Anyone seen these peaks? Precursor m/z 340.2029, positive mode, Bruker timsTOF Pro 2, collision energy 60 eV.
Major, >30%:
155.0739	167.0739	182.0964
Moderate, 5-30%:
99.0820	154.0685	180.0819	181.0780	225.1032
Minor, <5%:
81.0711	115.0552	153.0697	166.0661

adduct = [M+H]+
formula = C20H25N3O2
precursor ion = C20H26N3O2+
fragments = 225.1032 C14H13N2O+, 182.0964 C13H12N+, 181.0780 C12H9N2+, 180.0819 C13H10N+, 167.0739 C12H9N+, 155.0739 C11H9N+, 99.0820 C6H11O+
smiles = CC(NC(=O)NC(C)C1CCCO1)c1ccc(-c2cccnc2)cc1
